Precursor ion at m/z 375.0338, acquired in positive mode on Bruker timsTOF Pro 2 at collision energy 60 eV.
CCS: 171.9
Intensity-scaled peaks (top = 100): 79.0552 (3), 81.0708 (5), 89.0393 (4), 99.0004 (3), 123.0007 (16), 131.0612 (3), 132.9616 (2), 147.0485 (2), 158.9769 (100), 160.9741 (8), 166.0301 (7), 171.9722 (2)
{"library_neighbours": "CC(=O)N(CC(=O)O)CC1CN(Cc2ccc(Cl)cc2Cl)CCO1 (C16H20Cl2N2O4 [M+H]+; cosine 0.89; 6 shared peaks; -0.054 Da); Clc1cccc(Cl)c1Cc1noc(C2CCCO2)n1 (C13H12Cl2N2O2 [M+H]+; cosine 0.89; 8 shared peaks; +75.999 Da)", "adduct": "[M+H]+", "candidate_formulas": "C10H12F6O6S (+1.7 ppm), C15H16Cl2N2O3S (+1.8 ppm), C9H18Cl2F2N2O5S (-4.4 ppm), C10H14F3N4O2PS2 (+4.6 ppm); 198 CHNOPSFCl formulas within 10 ppm", "formula": "C15H16Cl2N2O3S", "smiles": "O=S1(=O)CCCC(Cc2nc(Cc3c(Cl)cccc3Cl)no2)C1"}
